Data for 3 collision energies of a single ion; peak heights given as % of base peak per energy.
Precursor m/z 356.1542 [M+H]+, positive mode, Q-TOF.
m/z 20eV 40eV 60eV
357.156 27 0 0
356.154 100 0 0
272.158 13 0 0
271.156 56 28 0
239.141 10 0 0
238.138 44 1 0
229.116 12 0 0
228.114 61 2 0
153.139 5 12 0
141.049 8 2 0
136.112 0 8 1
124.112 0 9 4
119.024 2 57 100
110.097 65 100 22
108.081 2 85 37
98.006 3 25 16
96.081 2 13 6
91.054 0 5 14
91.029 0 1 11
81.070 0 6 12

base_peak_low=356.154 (C18H22N5OS+); base_peak_high=119.024 (C6H3N2O+)
Q: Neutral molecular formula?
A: C18H21N5OS
Q: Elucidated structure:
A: CN(Cc1nccs1)C1CC12CCN(C(=O)c1c[nH]c(C#N)c1)CC2
Q: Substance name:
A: 4-(1-{methyl[(1,3-thiazol-2-yl)methyl]amino}-6-azaspiro[2.5]octane-6-carbonyl)-1H-pyrrole-2-carbonitrile
